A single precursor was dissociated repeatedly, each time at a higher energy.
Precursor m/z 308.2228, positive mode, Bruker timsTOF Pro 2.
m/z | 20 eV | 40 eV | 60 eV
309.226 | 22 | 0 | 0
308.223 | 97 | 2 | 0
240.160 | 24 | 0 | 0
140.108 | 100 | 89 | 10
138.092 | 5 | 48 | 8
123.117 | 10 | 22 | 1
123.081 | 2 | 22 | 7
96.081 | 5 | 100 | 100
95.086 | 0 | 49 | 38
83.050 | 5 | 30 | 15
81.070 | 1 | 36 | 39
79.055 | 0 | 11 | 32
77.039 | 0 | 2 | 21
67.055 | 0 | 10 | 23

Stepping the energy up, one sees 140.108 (C8H14NO+) lose its lead to 96.081 (C6H10N+).
Adduct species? [M+H]+. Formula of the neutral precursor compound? C18H29NO3. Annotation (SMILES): CC(C)=CC1C(C(=O)N2CCCC(CCC(=O)O)C2)C1(C)C.
